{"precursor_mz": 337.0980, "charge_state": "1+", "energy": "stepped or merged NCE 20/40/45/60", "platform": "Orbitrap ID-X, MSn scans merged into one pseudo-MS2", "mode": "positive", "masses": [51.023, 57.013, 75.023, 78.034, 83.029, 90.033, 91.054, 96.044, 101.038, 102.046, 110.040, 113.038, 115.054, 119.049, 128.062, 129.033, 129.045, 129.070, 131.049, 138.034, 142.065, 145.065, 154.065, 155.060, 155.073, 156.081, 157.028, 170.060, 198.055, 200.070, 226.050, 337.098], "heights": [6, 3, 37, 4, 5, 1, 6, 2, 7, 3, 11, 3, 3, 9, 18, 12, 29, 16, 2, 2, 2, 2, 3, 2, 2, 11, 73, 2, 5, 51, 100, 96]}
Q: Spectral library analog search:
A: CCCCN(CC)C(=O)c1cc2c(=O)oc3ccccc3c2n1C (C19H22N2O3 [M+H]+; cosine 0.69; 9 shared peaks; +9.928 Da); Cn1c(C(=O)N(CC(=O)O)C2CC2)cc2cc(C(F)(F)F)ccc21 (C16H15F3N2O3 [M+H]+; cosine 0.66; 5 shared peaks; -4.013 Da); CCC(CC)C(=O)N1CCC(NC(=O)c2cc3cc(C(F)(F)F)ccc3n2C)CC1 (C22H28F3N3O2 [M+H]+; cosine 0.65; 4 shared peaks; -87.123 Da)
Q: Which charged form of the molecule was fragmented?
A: [M+H]+
Q: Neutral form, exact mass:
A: 336.0910
Q: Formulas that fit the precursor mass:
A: C9H11F3N8O3 (+0.3 ppm), C19H13FN2O3 (-0.9 ppm), C16H17ClF4O (+0.9 ppm), C10H15F2N6O3P (-1.2 ppm), C13H14FN6O2P (+2.2 ppm); 49 CHNOPSFCl formulas within 5 ppm
Q: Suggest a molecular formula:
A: C19H13FN2O3
Q: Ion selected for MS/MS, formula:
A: C19H14FN2O3+
Q: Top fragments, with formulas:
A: 226.050 C13H8NO3+, 200.070 C12H10NO2+, 156.081 C11H10N+, 110.040 C6H5FN+, 75.023 C6H3+
Q: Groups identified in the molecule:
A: amide, benzene ring, aryl fluoride
Q: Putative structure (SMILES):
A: Cn1c(C(=O)Nc2ccccc2F)cc2c(=O)oc3ccccc3c21
Q: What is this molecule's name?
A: N-(2-FLUOROPHENYL)-1-METHYL-4-OXO-1H,4H-CHROMENO[4,3-B]PYRROLE-2-CARBOXAMIDE
